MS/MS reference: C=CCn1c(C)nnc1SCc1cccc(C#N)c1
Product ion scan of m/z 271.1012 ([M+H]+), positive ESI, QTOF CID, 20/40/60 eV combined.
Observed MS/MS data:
strong (>30%): 116.050 [C8H6N+] 271.102 [C14H15N4S+] 89.039 [C7H5+]
medium (5-30%): 140.028 [C5H6N3S+] 122.071 [C6H8N3+] 155.051 [C6H9N3S+] 99.001 [C3H3N2S+] 154.044 [C6H8N3S+] 156.081
weak (<5%): 229.054 [C11H9N4S+] 128.029 [C4H6N3S+] 129.070 90.034
CCS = 161.3
